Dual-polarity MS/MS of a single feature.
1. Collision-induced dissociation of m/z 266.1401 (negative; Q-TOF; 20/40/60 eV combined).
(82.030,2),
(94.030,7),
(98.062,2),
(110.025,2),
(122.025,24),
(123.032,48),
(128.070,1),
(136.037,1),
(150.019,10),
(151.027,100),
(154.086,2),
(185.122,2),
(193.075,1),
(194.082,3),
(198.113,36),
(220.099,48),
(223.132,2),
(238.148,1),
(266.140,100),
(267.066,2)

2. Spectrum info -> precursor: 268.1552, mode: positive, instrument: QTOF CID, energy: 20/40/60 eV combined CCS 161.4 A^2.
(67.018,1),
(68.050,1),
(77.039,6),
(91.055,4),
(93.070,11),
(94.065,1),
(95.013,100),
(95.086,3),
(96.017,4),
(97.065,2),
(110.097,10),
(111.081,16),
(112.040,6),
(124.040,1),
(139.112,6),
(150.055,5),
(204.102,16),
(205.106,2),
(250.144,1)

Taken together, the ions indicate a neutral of 267.1474 from 266.1401 as [M-H]-, 267.1479 from 268.1552 as [M+H]+.
formula	C14H21NO4
fragments	from the [M+H]+ precursor, 204.102 C12H14NO2+, 111.081 C7H11O+, 110.097 C7H12N+, 95.013 C5H3O2+, 93.070 C7H9+
smiles	CCOC1CC(O)(CNC(=O)c2ccoc2)C1(C)C
